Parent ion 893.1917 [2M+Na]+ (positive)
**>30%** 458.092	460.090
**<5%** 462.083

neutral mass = 435.1020
formula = C20H22ClN3O4S
rdbe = 11
instrument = Bruker timsTOF Pro 2
collision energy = 20/40/60 eV combined
ccs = 281.6
